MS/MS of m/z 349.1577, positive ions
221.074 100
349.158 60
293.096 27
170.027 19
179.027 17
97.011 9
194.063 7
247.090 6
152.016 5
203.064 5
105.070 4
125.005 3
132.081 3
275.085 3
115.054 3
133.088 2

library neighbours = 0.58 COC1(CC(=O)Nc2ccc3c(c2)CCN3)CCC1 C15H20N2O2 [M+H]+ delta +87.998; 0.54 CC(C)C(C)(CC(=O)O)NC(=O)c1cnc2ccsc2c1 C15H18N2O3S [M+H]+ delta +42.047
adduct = [M+H]+
formula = C18H24N2O3S
precursor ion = C18H25N2O3S+
rdbe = 8
groups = ester; thiophene; pyrimidine
smiles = CCCCOC(=O)C(C)n1cnc2sc3c(c2c1=O)CCC(C)C3
instrument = Orbitrap ID-X, MSn scans merged into one pseudo-MS2
collision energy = NCE 20/40/45/60 merged
